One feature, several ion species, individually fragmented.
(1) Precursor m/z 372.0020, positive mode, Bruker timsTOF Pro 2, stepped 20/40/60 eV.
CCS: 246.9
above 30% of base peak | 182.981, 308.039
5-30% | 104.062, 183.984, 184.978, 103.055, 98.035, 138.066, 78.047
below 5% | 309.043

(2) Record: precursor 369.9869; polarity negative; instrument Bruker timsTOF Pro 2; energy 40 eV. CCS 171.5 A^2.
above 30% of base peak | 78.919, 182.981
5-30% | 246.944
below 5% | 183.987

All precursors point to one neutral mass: 370.9947 from 372.0020 as [M+H]+; 370.9942 from 369.9869 as [M-H]-.
Q: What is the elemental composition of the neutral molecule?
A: C13H14BrN3O3S
Q: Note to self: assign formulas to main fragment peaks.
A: from the [M-H]- precursor, 246.944 C8H8BrO2S-; 182.981 C8H8Br-; 78.919 Br-
Q: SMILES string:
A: C=CCn1c(S(=O)(=O)Cc2ccc(Br)cc2C)n[nH]c1=O
Q: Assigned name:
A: 3-[(4-bromo-2-methylphenyl)methanesulfonyl]-4-(prop-2-en-1-yl)-4,5-dihydro-1H-1,2,4-triazol-5-one
